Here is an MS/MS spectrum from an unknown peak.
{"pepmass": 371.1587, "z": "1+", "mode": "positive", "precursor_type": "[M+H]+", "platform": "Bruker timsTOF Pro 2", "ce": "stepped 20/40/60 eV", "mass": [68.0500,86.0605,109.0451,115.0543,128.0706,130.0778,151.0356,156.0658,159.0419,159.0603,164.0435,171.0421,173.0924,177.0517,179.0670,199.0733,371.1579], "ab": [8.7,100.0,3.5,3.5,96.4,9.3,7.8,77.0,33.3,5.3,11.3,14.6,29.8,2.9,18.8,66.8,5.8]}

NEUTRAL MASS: 370.1504
FORMULA: C18H21F3N2O3
SMILES: CC(=O)N1CC(O)CC1C(=O)NC1(c2cccc(C(F)(F)F)c2)CCC1
NAME: (2R,4R)-1-acetyl-4-hydroxy-N-{1-[3-(trifluoromethyl)phenyl]cyclobutyl}pyrrolidine-2-carboxamide
